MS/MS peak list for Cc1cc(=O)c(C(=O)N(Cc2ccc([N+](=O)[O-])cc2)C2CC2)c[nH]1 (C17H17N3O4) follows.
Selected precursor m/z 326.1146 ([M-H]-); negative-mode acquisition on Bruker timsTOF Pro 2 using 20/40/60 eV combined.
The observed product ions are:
**major** 308.104, 326.115
**moderate** 107.038, 108.045, 191.082, 237.067, 253.062, 267.065
CCS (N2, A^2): 177.1
